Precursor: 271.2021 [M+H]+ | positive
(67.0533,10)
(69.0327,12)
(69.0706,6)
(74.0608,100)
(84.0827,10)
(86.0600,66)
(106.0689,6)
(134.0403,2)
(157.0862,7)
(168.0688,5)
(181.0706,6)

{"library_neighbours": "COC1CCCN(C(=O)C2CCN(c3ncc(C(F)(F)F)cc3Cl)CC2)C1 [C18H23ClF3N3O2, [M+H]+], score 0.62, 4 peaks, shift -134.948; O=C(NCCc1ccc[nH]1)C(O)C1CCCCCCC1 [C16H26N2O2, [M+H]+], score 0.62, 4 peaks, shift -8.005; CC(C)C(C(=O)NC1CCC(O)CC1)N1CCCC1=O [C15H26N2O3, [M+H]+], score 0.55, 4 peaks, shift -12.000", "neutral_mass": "270.1943", "candidate_formulas": "C14H26N2O3 (+1.8 ppm), C12H23FN6 (-7.4 ppm), C7H23FN8O2 (+7.5 ppm), C14H26F4 (-8.3 ppm)", "formula": "C14H26N2O3", "rdbe": "3", "smiles": "CCC(OC1CCCC1)C(=O)N(C)CCC(=O)NC", "instrument": "Bruker timsTOF Pro 2", "collision_energy": "60 eV", "ccs": "164.2"}
